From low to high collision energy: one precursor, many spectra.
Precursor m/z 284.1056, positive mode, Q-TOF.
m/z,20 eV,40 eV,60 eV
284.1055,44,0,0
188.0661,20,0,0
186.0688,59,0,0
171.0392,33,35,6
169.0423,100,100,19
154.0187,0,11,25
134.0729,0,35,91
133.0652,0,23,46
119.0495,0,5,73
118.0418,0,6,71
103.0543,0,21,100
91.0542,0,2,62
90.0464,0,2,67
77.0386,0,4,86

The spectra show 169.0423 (C9H10ClO+) as the strongest signal at low energy, with 103.0543 (C8H7+) taking its place at high energy.
ADDUCT: [M+H]+
FRAGMENTS: 186.0688 C9H13ClNO+, 169.0423 C9H10ClO+, 154.0187 C8H7ClO+, 133.0652 C9H9O+, 119.0495 C8H7O+, 103.0543 C8H7+, 91.0542 C7H7+, 90.0464 C7H6+
FORMULA: C14H18ClNO3
SMILES: COc1ccc(CCNC(=O)C2CCOC2)c(Cl)c1
